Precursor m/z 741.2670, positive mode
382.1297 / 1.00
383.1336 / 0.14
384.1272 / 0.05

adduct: [2M+Na]+
formula: C19H22ClN3O2
instrument: Bruker timsTOF Pro 2
collision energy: stepped 20/40/60 eV
ccs: 260.9
